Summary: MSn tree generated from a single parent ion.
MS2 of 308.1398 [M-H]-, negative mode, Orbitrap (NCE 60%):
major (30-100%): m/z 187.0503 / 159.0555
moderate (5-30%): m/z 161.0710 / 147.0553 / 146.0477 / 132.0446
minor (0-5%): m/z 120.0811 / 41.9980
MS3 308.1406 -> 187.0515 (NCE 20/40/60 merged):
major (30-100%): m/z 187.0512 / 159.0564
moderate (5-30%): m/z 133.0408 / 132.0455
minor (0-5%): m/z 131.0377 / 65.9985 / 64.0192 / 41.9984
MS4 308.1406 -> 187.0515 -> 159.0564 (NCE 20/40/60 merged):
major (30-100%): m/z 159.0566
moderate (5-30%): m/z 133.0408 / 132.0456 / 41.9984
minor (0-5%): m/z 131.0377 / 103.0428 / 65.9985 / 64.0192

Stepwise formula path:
C18H18N3O2- -(C8H11N)-> C10H7N2O2- -(CO)-> C9H7N2O-
Formula: C18H19N3O2
Smiles: Cc1ccc(NC(=O)Cn2c(C)cc(C)c(C#N)c2=O)cc1C
